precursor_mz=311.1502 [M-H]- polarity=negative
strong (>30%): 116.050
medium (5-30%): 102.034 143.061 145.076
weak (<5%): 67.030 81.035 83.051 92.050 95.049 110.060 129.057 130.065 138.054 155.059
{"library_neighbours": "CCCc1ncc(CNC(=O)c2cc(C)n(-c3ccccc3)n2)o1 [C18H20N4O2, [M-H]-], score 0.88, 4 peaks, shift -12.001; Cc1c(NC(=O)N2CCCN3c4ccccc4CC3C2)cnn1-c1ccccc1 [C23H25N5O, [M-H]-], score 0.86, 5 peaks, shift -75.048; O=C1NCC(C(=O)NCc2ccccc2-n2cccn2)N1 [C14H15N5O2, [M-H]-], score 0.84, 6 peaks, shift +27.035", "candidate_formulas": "C17H20N4O2 (-3.7 ppm), C10H20N10S (-5.9 ppm), C11H26Cl2N6 (-6.8 ppm); 31 CHNOPSFCl formulas within 10 ppm", "formula": "C17H20N4O2", "groups": "amide; lactam; benzene ring; pyrazole", "smiles": "c1ccc(CNC(=O)C2CCCCC(=O)N2)c(-n2cccn2)c1", "instrument": "Bruker timsTOF Pro 2", "collision_energy": "60 eV", "ccs": "178.6"}
